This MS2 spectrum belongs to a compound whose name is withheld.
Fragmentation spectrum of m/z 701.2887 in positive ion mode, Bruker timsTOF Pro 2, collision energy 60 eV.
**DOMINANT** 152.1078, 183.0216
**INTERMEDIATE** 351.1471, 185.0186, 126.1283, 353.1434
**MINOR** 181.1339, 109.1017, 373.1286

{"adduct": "[2M+H]+", "formula": "C18H23ClN2O3", "smiles": "O=C(NCc1cc(Cl)c2c(c1)OCCO2)N1CCC2(CCCC2)C1"}
